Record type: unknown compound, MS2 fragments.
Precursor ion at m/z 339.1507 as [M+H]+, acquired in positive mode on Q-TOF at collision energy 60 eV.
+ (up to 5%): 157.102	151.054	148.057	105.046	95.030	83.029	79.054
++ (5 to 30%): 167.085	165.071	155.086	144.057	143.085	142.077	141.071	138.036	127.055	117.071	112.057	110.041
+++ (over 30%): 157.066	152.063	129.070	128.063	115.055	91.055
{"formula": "C20H19FN2O2", "groups": "amide, benzene ring, aryl fluoride", "smiles": "NC(=O)c1cc(NC(=O)C2CC23CCCc2ccccc23)ccc1F", "name": "N-(3-carbamoyl-4-fluorophenyl)-3',4'-dihydro-2'H-spiro[cyclopropane-1,1'-naphthalene]-3-carboxamide"}
